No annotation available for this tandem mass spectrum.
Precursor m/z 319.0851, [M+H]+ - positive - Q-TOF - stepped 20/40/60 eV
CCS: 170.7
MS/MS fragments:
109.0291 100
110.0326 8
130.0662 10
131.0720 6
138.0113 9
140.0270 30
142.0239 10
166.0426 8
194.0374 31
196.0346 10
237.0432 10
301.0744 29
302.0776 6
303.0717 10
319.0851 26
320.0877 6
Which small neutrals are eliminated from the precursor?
H2O (water) to 301.0744
Top-ranked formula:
C16H15ClN2O3
Give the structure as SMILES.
C(=O)(NC1CCN(c2ccccc2Cl)C1=O)c1occc1C
Compound:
N-[1-(2-chlorophenyl)-2-oxopyrrolidin-3-yl]-3-methylfuran-2-carboxamide
